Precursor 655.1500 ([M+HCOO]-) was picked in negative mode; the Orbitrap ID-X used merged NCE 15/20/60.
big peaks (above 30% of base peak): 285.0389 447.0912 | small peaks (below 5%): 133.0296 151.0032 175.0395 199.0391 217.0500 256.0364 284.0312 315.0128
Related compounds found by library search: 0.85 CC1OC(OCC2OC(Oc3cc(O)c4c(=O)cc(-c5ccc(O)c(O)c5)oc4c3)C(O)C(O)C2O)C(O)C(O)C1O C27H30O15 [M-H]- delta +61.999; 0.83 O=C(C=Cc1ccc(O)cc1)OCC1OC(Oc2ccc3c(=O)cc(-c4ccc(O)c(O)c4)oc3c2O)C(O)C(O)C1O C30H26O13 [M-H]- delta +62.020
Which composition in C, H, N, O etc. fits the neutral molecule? C27H30O16
Double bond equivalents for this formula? 13
Based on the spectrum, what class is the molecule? Flavonoids / Flavonoid glycosides
Suggested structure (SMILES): O=c1cc(-c2ccc(OC3OC(CO)C(O)C(O)C3O)c(OC3OC(CO)C(O)C(O)C3O)c2)oc2cc(O)cc(O)c12
What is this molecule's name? Luteolin 3',4'-di-O-beta-D-glucopyranoside
